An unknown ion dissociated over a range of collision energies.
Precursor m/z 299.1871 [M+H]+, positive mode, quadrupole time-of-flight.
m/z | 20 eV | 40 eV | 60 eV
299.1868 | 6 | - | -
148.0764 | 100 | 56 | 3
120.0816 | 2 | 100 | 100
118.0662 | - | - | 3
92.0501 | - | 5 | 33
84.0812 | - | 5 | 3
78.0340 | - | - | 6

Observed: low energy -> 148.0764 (C9H10NO+) base peak; high energy -> 120.0816 (C8H10N+) base peak.
Fragments: 148.0764 C9H10NO+; 120.0816 C8H10N+; 92.0501 C6H6N+
Formula: C17H22N4O
Smiles: c1cnn(C2CCCN(C(=O)CCCc3ccccn3)C2)c1
